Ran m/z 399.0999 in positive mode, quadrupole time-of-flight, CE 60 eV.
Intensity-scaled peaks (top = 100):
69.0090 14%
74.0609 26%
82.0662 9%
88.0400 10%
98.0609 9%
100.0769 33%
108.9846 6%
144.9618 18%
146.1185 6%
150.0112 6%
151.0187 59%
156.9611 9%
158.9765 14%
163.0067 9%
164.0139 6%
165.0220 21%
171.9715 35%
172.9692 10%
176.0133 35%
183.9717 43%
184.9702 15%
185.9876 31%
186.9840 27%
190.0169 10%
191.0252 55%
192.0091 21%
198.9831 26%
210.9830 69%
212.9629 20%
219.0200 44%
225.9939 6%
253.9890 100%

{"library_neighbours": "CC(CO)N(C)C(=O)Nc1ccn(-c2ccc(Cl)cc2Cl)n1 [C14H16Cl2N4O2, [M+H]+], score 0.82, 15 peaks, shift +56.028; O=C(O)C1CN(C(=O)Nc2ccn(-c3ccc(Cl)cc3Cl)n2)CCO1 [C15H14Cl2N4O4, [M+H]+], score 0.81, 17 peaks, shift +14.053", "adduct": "[M+H]+", "candidate_formulas": "C10H20Cl2N10OS (+1.7 ppm), C11H17F2N6O6P (+2.8 ppm), C17H20Cl2N4O3 (+3.5 ppm), C12H19FN4O8S (+4.7 ppm), C11H23N6O4PS2 (-8.4 ppm); 214 CHNOPSFCl formulas within 10 ppm", "formula": "C17H20Cl2N4O3", "fragments": "253.9890 C10H6Cl2N3O+, 210.9830 C9H5Cl2N2+, 190.0169 C9H5ClN3+, 144.9618 C6H3Cl2+, 100.0769 C5H10NO+, 88.0400 C3H6NO2+, 74.0609 C3H8NO+, 69.0090 C2HN2O+", "name": "N-[1-(2,4-dichlorophenyl)-1H-pyrazol-3-yl]-2-(ethoxymethyl)morpholine-4-carboxamide", "smiles": "CCOCC1CN(C(=O)Nc2ccn(-c3ccc(Cl)cc3Cl)n2)CCO1"}
